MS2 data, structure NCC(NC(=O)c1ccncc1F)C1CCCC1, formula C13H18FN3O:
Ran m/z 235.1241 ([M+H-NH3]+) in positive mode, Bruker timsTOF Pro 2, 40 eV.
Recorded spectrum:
# +++ (over 30%)
96.025 [C5H3FN+], 124.020 [C6H3FNO+]
# ++ (5 to 30%)
76.019, 91.055 [C7H7+], 95.086 [C7H11+], 123.036 [C6H4FN2+], 141.046 [C6H6FN2O+]
# + (up to 5%)
77.039, 93.072, 103.030, 235.123 [C13H16FN2O+]
